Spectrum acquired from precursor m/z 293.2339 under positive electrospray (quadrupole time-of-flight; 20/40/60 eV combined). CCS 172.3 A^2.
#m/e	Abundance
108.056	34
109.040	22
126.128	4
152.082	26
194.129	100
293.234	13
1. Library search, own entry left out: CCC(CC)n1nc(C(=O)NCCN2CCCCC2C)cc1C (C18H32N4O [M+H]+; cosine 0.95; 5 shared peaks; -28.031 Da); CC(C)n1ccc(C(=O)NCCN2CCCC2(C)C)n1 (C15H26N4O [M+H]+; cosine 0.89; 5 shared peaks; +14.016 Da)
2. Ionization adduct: [M+H]+
3. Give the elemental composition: C16H28N4O
4. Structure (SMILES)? CCCN(CCN1CCCCCC1)C(=O)c1n[nH]cc1C
